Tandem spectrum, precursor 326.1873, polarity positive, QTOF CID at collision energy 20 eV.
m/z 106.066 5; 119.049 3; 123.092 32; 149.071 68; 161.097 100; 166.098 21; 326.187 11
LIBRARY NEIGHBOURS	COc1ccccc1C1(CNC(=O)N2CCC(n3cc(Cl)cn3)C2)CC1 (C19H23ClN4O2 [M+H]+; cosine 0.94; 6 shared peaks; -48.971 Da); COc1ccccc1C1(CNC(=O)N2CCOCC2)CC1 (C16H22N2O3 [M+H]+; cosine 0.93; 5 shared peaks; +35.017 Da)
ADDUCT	[M+H]+
NEUTRAL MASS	325.1790
FORMULA	C19H23N3O2
GROUPS	urea, benzene ring, pyridine
SMILES	C(=O)(NCCc1ccccn1)NC1CC(C)(C)Oc2ccccc21
